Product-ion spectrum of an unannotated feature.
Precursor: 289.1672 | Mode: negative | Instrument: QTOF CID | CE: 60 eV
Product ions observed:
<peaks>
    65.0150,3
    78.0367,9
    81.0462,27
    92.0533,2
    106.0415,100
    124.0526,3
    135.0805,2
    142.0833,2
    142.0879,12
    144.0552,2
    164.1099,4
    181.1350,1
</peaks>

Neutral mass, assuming [M-H]-: 289.1672 + 1.0073 = 290.1745 Da.
Elemental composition C15H22N4O2 (+0.7 ppm, RDBE 7), picked from 13 formulas within 10 ppm.
Reading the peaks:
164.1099 C10H14NO-, loss of C5H7N3O
106.0415 C5H4N3-, loss of C10H17NO2
81.0462 C4H5N2-, loss of C11H16N2O2
78.0367 C5H4N-, loss of C10H17N3O2
Assign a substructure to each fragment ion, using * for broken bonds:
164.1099 *C1(C(=O)NCC=C)CCCCC1
81.0462 *c1cc(C)n[nH]1
Everything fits C1CCCCC1(NC(=O)c1cc(C)n[nH]1)C(=O)NCC=C, a C15H22N4O2 molecule.
